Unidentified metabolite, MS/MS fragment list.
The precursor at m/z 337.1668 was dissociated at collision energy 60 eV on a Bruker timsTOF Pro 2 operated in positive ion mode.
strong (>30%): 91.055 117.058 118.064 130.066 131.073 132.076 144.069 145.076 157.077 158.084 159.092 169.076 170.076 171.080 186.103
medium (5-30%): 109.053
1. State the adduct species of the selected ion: [M+H]+
2. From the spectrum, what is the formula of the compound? C19H20N4O2
3. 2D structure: COc1ccccc1NC(=O)CNc1cc(-n2cccn2)ccc1C
